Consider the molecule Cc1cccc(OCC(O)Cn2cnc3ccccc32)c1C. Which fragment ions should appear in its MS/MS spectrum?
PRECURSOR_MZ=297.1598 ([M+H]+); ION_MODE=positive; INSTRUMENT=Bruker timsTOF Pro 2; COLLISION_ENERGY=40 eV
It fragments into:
+++ above 30% of base peak | 119.0615 [C7H7N2+], 131.0615 [C8H7N2+], 132.0686 [C8H8N2+], 159.0925 [C10H11N2+]
++ 5-30% | 105.0705 [C8H9+], 133.1018 [C10H13+], 175.0874 [C10H11N2O+]
+ below 5% | 121.0656 [C8H9O+], 135.0806 [C9H11O+], 146.0743 [C10H10O+]
